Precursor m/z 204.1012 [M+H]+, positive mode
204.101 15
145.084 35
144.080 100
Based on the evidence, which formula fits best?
C12H13NO2
Resolved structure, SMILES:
Cn1cc(CCC(=O)O)c2ccccc21
MS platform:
Orbitrap ID-X
Energy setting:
NCE 20%
